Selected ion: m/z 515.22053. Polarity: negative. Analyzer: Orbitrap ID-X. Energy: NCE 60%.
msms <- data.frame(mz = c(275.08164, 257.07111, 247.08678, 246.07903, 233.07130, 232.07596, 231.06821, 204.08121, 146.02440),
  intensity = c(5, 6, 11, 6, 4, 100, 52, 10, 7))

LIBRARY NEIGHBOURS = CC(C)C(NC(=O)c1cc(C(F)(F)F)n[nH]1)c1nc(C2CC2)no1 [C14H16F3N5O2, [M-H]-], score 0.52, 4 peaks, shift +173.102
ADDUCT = [M-H]-
FORMULA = C31H28N6O2
CLASS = Organoheterocyclic compounds > Isoindoles and derivatives > Isoindolines
SMILES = Cn1cnc(Cn2ccc3ccc(CNCc4[nH]c5ccccc5c4C4NC(=O)c5ccc(O)cc54)cc32)c1
